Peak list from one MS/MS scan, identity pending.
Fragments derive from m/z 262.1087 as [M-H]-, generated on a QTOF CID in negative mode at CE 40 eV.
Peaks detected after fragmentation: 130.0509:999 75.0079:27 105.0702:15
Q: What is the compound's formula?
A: C14H17NO4
Q: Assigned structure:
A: C1(C(=O)O)OCCC1NC(=O)C(C)c1ccccc1
